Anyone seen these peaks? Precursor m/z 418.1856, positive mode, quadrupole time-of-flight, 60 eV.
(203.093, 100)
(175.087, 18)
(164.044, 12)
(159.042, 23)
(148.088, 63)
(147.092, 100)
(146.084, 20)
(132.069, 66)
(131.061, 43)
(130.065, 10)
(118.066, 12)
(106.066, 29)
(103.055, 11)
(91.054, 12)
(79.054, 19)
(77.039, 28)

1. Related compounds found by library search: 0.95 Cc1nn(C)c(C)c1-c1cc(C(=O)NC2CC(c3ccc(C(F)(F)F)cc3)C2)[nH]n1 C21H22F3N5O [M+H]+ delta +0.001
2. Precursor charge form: [M+H]+
3. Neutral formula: C21H22F3N5O
4. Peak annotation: 203.093 C10H11N4O+, 159.042 C8H6F3+, 77.039 C6H5+
5. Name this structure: 1',3',5'-trimethyl-N-[(1r,3r)-3-[3-(trifluoromethyl)phenyl]cyclobutyl]-1H,1'H-[3,4'-bipyrazole]-5-carboxamide
6. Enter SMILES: Cc1nn(C)c(C)c1-c1cc(C(=O)NC2CC(c3cccc(C(F)(F)F)c3)C2)[nH]n1
